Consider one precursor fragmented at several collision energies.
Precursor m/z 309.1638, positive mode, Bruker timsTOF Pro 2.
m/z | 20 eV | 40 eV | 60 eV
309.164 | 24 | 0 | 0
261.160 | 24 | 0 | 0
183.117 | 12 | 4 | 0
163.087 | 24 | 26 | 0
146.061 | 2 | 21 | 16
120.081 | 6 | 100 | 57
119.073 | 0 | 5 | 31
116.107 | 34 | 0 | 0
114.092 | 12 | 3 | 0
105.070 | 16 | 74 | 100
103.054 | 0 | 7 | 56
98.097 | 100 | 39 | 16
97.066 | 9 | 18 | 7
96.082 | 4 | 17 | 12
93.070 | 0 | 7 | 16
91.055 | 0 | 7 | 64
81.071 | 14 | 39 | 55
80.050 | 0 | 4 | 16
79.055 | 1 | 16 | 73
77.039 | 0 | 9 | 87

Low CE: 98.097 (C6H12N+) most intense. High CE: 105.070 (C8H9+) most intense.
What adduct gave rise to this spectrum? [M+H]+. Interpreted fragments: 261.160 C15H21N2O2+, 163.087 C9H11N2O+, 146.061 C9H8NO+, 120.081 C8H10N+, 119.073 C8H9N+, 116.107 C6H14NO+, 114.092 C6H12NO+, 105.070 C8H9+. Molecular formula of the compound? C16H24N2O2S. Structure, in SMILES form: CSCc1cccc(CNC(=O)NC2CCC(O)CC2)c1.
